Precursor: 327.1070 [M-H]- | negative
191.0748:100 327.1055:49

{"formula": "C17H14F2N4O", "smiles": "O=C(Cc1ccc(F)cc1)NCc1nc(-c2ccc(F)cc2)n[nH]1", "name": "2-(4-fluorophenyl)-N-{[3-(4-fluorophenyl)-1H-1,2,4-triazol-5-yl]methyl}acetamide", "instrument": "Bruker timsTOF Pro 2", "collision_energy": "20 eV", "ccs": "190.0"}
